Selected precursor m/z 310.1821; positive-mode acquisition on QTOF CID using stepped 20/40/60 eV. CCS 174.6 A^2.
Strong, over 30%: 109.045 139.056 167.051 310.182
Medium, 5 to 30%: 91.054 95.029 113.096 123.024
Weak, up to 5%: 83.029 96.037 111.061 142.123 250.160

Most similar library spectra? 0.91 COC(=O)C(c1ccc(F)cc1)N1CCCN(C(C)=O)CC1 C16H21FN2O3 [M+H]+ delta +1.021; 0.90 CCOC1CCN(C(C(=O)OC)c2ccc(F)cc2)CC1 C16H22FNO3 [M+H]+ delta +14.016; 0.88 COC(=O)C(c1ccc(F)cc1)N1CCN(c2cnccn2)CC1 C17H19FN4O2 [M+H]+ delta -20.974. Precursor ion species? [M+H]+. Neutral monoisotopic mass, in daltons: 309.1740. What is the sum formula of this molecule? C17H24FNO3. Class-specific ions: 109.045 = fluorobenzyl; 91.054 = benzyl/tropylium. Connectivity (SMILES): C(CN(C)C(C(=O)OC)c1ccc(F)cc1)C1CCOCC1.
